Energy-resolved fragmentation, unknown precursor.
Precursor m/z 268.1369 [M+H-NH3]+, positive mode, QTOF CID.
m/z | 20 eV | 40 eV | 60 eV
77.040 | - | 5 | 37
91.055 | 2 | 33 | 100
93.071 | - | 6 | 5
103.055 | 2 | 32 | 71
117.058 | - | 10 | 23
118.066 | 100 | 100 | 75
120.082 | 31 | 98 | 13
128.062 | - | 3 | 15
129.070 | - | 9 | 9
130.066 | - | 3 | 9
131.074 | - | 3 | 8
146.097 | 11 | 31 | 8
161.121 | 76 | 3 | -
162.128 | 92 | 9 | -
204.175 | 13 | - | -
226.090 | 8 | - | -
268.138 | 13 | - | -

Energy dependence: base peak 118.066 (C8H8N+) at low CE -> 91.055 (C7H7+) at high CE.
Give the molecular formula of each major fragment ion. 162.128 C11H16N+; 161.121 C11H15N+; 146.097 C10H12N+; 128.062 C10H8+; 120.082 C8H10N+; 118.066 C8H8N+; 117.058 C8H7N+; 103.055 C8H7+
Which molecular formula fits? C14H24N2O2S
Assigned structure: CCCS(=O)(=O)NCC(N)c1ccc(C(C)C)cc1
